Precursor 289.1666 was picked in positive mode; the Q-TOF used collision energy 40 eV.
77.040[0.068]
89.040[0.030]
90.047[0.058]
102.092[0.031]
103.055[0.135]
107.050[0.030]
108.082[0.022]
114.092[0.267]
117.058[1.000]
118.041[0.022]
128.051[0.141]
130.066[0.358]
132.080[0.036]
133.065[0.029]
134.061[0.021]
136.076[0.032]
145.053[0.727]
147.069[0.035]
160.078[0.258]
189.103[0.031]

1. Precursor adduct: [M+H]+
2. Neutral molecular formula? C15H20N4O2
3. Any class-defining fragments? 77.040 = phenyl
4. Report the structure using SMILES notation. COc1cccc(-n2cc(CN3CCOCC3C)nn2)c1
5. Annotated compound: (3R)-4-{[1-(3-methoxyphenyl)-1H-1,2,3-triazol-4-yl]methyl}-3-methylmorpholine
